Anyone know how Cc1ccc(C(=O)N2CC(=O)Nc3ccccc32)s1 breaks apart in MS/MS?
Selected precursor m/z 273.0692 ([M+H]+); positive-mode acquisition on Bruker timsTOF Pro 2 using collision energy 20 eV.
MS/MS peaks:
[273.070,95][C14H13N2O2S+] [245.075,178][C13H13N2OS+] [227.065,45][C13H11N2S+] [175.051,32][C9H7N2O2+] [147.056,51][C8H7N2O+] [127.003,49] [125.006,1000][C6H5OS+]
